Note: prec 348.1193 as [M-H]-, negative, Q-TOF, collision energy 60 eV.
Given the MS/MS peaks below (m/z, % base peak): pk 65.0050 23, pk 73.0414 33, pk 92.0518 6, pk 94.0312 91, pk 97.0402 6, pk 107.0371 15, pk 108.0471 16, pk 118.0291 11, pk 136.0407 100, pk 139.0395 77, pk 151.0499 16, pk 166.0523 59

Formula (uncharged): C16H19N3O6
Please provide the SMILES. N(Cc1ccco1)C(=O)NCC(=O)NCc1cc(C(=O)OC)c(C)o1
